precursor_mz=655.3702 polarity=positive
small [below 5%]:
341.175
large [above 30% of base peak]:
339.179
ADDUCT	[2M+Na]+
NEUTRAL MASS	316.1899
FORMULA	C17H24N4O2
FRAGMENTS	339.179 C17H24N4NaO2+
INSTRUMENT	Bruker timsTOF Pro 2
COLLISION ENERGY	20 eV
CCS	250.5
